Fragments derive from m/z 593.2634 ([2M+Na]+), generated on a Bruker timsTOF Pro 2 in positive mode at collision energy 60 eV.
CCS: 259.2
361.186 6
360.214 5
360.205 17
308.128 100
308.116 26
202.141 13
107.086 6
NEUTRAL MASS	285.1365
FORMULA	C17H19NO3
GROUPS	amide, benzene ring, morpholine, furan
SMILES	Cc1ccc(C(=O)N2CC(C)OC(c3ccccc3)C2)o1
